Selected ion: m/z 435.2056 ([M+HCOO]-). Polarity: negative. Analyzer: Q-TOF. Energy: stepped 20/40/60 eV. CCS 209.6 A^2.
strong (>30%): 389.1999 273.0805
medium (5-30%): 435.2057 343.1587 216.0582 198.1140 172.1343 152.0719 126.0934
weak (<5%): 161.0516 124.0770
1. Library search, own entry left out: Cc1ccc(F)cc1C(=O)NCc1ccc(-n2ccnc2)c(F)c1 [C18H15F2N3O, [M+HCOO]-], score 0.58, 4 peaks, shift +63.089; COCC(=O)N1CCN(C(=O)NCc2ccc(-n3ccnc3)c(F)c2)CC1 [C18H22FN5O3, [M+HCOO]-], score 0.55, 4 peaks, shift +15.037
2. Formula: C20H27FN4O3
3. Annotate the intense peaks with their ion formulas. 389.1999 C20H26FN4O3-, 273.0805 C13H10FN4O2-, 216.0582 C11H7FN3O-
4. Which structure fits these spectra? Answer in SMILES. C(NC(=O)NCC1(O)CC(OCC)C1(C)C)c1ccc(-n2ccnc2)c(F)c1
